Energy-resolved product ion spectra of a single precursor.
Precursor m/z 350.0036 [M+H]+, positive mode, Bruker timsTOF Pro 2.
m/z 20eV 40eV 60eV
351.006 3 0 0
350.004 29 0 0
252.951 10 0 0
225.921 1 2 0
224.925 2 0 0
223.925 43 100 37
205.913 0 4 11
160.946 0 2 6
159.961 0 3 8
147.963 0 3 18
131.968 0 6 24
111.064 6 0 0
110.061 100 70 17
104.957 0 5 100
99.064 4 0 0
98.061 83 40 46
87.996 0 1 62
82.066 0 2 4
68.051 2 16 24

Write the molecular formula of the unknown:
C11H12ClN3O4S2
SMILES:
Cc1noc(C)c1CNC(=O)c1cc(Cl)sc1S(N)(=O)=O
